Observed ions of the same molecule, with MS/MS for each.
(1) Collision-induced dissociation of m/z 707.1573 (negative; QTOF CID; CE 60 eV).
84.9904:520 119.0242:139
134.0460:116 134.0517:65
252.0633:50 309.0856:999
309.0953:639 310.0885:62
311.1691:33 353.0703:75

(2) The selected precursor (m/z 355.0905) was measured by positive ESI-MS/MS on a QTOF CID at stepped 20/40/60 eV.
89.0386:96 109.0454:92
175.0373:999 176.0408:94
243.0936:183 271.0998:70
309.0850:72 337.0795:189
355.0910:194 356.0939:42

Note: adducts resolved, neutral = 354.0823 from 707.1573 as [2M-H]-, 354.0832 from 355.0905 as [M+H]+.
Question: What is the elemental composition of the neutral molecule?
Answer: C16H13F3N2O4
Question: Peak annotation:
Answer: from the [M+H]+ precursor, 337.0795 C16H12F3N2O3+, 309.0850 C15H12F3N2O2+, 175.0373 C8H6F3O+, 89.0386 C7H5+
Question: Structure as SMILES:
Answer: c1nc(C(=O)O)ccc1C(=O)N(C)Cc1ccc(OC(F)(F)F)cc1
Question: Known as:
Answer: 5-[methyl({[4-(trifluoromethoxy)phenyl]methyl})carbamoyl]pyridine-2-carboxylic acid
